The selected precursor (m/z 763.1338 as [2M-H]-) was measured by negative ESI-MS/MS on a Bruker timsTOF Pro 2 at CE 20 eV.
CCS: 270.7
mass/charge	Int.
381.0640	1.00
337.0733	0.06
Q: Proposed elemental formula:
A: C16H13F3N4O2S
